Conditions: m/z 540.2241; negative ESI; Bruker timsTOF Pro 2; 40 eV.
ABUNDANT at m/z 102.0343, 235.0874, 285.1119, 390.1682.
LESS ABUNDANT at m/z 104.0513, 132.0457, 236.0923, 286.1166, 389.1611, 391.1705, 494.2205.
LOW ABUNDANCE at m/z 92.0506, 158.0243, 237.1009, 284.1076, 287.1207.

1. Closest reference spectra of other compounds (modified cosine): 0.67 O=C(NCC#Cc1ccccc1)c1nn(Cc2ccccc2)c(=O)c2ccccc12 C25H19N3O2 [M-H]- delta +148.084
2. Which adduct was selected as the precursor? [M+HCOO]-
3. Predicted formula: C29H29N5O3
4. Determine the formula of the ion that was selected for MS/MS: C30H30N5O5-
5. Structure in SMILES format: O=C(NCCc1ccccn1)C1CCN(C(=O)c2nn(Cc3ccccc3)c(=O)c3ccccc23)CC1
6. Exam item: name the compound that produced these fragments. 1-(3-benzyl-4-oxo-3,4-dihydrophthalazine-1-carbonyl)-N-[2-(pyridin-2-yl)ethyl]piperidine-4-carboxamide
